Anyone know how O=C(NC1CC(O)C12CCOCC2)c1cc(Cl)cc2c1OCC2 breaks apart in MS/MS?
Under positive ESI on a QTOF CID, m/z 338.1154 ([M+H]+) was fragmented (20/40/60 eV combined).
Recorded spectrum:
strong (>30%): 181.006
medium (5-30%): 89.039 118.042 125.016 198.032 320.106 338.116
weak (<5%): 117.034 153.011
